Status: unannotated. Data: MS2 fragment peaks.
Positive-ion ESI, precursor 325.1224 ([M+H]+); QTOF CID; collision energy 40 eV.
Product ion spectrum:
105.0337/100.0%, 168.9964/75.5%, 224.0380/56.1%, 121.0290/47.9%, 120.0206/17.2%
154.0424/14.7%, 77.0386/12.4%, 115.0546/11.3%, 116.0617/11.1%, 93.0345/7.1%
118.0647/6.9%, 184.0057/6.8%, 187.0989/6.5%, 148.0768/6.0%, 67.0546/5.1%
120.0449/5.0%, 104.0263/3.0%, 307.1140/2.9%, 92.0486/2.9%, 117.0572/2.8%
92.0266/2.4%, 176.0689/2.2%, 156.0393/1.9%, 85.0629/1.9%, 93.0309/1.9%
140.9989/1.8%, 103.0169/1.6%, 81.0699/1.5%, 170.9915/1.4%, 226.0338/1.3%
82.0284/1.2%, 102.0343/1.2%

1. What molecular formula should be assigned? C15H20N2O4S
2. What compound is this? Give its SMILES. C1COCC(NC(=O)c2cccc(S(=O)(=O)NCC=C)c2)C1
